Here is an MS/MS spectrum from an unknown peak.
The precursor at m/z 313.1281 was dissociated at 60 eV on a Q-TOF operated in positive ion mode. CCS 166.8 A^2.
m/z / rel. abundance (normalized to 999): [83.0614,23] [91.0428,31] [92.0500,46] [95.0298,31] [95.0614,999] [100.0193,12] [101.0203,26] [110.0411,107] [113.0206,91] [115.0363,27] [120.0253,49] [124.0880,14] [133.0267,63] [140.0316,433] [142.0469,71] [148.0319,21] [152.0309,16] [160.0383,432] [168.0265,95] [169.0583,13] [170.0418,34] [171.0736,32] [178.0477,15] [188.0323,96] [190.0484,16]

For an [M+H]+ ion, the uncharged species has mass 313.1281 - 1.0073 = 312.1208 Da.
Taking C14H15F3N4O from the 43 candidates at 10 ppm (+3.3 ppm error, RDBE 8).
Fragment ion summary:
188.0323 C8H5F3NO+, loss of C6H11N3
170.0418 C8H6F2NO+, loss of C6H10FN3
168.0265 C8H4F2NO+, loss of C6H12FN3
160.0383 C7H5F3N+, loss of C7H11N3O
92.0500 C6H6N+, loss of C8H10F3N3O
Cleaved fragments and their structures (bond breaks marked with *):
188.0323 *C(=O)c1ccc(C(F)(F)F)nc1C
160.0383 *c1ccc(C(F)(F)F)nc1C
92.0500 *c1ccc(*)c(C)n1
Record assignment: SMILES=Cc1nc(C(F)(F)F)ccc1C(=O)N(C)Cc1cnn(C)c1; formula=C14H15F3N4O
